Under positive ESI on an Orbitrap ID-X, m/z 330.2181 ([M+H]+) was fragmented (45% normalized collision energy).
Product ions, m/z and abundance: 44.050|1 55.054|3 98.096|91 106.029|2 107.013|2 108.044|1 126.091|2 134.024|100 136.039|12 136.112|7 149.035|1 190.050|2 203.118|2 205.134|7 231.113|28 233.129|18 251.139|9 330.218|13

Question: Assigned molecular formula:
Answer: C19H27N3O2
Question: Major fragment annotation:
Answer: 233.129 C13H17N2O2+, 231.113 C13H15N2O2+, 205.134 C12H17N2O+, 136.039 C7H6NO2+, 134.024 C7H4NO2+, 98.096 C6H12N+, 55.054 C4H7+
Question: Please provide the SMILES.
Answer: O=C(c1cncc(C(=O)N2CCCCCC2)c1)N1CCCCCC1
